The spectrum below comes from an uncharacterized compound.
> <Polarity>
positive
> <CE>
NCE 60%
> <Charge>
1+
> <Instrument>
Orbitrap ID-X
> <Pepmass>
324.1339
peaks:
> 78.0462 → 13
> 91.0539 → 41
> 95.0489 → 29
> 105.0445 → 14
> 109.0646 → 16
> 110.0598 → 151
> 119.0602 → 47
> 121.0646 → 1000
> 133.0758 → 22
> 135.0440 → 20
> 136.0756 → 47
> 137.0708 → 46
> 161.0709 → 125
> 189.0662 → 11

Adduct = [M+H]+
Precursor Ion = C18H18N3O3+
Formula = C18H17N3O3
Rdbe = 12
Smiles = COc1ccc(CNC(=O)c2cnc3ccc(C)cn3c2=O)cc1
